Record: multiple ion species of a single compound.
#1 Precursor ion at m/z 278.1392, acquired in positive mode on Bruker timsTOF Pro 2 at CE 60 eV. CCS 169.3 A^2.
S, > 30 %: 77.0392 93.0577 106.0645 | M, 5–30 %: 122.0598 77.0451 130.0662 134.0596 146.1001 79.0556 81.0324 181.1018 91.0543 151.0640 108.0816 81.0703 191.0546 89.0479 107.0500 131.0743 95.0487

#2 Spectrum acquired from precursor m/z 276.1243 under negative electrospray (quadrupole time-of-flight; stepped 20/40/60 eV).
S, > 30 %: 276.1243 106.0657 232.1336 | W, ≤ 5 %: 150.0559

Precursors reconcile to 277.1319 from 278.1392 as [M+H]+, 277.1316 from 276.1243 as [M-H]-.
What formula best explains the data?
C15H19NO4
Fragmentation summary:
from the [M+H]+ precursor, 130.0662 C9H8N+, 122.0598 C7H8NO+, 106.0645 C7H8N+, 93.0577 C6H7N+, 77.0392 C6H5+
SMILES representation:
Cc1cc(NC(=O)C2CCOC(C)C2)ccc1C(=O)O
